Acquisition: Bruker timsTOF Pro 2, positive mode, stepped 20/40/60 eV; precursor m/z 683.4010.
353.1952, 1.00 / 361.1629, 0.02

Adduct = [2M+Na]+
Formula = C18H26N4O2
Fragments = 353.1952 C18H26N4NaO2+
